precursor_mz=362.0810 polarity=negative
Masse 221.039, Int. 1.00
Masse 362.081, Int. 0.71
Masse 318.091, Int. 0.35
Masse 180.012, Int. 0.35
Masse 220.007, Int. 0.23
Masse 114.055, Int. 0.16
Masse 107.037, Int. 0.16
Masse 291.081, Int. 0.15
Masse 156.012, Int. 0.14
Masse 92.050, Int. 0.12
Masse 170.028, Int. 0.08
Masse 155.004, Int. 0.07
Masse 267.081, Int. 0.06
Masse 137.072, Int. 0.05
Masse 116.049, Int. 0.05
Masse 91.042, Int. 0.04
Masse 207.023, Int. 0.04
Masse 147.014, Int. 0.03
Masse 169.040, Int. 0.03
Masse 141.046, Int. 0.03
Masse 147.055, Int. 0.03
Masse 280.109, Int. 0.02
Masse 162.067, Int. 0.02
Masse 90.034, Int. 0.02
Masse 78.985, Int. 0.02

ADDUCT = [M-H]-
NEUTRAL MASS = 363.0889
FORMULA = C16H17N3O5S
FRAGMENTS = 318.091 C15H16N3O3S-; 221.039 C10H9N2O2S-; 220.007 C10H6NO3S-
GROUPS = carboxylic acid, amide, sulfone, benzene ring, pyrrolidine, pyrazole
SMILES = CS(=O)(=O)c1ccccc1-n1cc(C(=O)N2CCCC2C(=O)O)cn1
NAME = 1-[1-(2-methanesulfonylphenyl)-1H-pyrazole-4-carbonyl]pyrrolidine-2-carboxylic acid
INSTRUMENT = Bruker timsTOF Pro 2
COLLISION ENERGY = stepped 20/40/60 eV
CCS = 247.7
